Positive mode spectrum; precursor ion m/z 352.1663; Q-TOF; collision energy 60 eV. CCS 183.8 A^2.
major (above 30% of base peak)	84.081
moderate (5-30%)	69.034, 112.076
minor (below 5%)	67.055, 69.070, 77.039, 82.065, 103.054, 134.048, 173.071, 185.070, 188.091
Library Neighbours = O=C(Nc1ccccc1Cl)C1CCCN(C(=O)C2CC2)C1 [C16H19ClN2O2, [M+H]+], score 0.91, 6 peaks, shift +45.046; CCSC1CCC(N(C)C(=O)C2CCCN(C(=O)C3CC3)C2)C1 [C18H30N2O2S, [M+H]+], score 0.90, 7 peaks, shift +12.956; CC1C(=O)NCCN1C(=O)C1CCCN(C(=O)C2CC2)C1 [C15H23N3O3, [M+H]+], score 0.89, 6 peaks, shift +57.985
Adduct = [M+H]+
Formula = C20H21N3O3
Fragments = 112.076 C6H10NO+; 84.081 C5H10N+; 82.065 C5H8N+; 69.034 C4H5O+; 67.055 C5H7+
Rdbe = 12
Name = 1-cyclopropanecarbonyl-3-{3-[3-(prop-2-yn-1-yloxy)phenyl]-1,2,4-oxadiazol-5-yl}piperidine
Smiles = C#CCOc1cccc(-c2noc(C3CCCN(C(=O)C4CC4)C3)n2)c1
